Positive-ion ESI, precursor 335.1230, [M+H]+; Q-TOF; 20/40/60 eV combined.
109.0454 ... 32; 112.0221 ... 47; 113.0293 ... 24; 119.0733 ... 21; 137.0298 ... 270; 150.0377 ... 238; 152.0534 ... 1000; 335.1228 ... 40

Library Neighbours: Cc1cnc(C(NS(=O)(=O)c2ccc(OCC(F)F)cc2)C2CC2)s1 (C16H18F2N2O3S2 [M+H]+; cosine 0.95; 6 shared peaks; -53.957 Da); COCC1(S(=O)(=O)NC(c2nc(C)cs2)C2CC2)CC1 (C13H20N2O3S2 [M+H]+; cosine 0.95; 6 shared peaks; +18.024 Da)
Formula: C17H19FN2O2S
Precursor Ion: C17H20FN2O2S+
Rdbe: 9
Groups: amide, methoxy, benzene ring, thiazole, aryl fluoride
Smiles: COc1ccc(F)cc1CC(=O)NC(c1nc(C)cs1)C1CC1
Name: N-[cyclopropyl(4-methyl-1,3-thiazol-2-yl)methyl]-2-(5-fluoro-2-methoxyphenyl)acetamide
